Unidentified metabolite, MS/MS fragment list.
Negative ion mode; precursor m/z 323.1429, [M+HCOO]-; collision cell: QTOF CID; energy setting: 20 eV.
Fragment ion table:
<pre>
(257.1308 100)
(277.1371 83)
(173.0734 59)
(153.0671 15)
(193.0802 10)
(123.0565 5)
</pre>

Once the [M+HCOO]- adduct is accounted for, M = 323.1429 - 44.9982 = 278.1447 Da.
formula_candidates=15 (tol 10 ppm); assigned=C12H20F2N2O3; error=+1.8 ppm; rdbe=3
Candidate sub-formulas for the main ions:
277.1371 C12H19F2N2O3-, loss of formic acid from the adduct (CH2O2)
257.1308 C12H18FN2O3-, loss of CH3FO2
193.0802 C7H11F2N2O2-, loss of C6H10O3
173.0734 C7H10FN2O2-, loss of C6H11FO3
153.0671 C7H9N2O2-, loss of C6H12F2O3
123.0565 C6H7N2O-, loss of C7H14F2O4
Pretty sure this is CC1(O)CC(NC(=O)C2COCCN2CC(F)F)C1 - formula checks out as C12H20F2N2O3.
